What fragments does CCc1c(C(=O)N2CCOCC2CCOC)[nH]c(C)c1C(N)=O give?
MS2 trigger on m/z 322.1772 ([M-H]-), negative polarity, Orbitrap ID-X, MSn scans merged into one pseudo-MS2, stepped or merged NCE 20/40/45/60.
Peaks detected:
322.177 100 C16H24N3O4-
290.151 2 C15H20N3O3-
246.124 2 C13H16N3O2-
220.109 12 C11H14N3O2-
195.077 14
177.103 3 C10H13N2O-
177.066 3 C9H9N2O2-
152.071 4 C8H10NO2-
151.087 38 C8H11N2O-
134.061 3 C8H8NO-
133.077 4 C8H9N2-
118.054 6 C7H6N2-
108.082 78 C7H10N-
41.998 14 CNO-
